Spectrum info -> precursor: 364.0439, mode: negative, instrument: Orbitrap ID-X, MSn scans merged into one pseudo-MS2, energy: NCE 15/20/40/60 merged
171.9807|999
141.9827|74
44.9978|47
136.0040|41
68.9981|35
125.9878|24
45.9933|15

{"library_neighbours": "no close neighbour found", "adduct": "[M+HCOO]-", "formula": "C12H14ClNO7", "fragments": "171.9807 C6H3ClNO3-, 141.9827 C6H3ClO2-, 136.0040 C6H2NO3-, 68.9981 C3HO2-, 44.9978 CHO2-", "smiles": "CC1OC(Oc2ccc([N+](=O)[O-])cc2Cl)C(O)C(O)C1O"}
